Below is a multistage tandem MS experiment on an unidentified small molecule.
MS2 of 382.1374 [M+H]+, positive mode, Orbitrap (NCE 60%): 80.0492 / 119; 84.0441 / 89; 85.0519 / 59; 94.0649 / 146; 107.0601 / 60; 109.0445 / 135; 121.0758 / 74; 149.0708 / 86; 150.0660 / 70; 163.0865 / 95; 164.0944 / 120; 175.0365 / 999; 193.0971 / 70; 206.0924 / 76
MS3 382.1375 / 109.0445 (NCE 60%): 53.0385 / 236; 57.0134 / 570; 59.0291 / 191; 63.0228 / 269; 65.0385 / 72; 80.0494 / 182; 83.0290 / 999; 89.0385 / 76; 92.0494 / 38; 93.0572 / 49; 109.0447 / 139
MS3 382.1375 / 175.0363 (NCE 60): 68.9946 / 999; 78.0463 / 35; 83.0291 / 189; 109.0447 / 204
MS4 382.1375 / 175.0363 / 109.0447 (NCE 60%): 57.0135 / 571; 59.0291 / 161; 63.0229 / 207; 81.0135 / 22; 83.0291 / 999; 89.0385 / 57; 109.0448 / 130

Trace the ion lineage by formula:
C18H19F3N3O3+, minus C10H13N3O2 gives C8H6F3O+
Formula	C18H18F3N3O3
Smiles	O=C(NCc1ccc(OC(F)(F)F)cc1)c1cncc(N2CCOCC2)c1
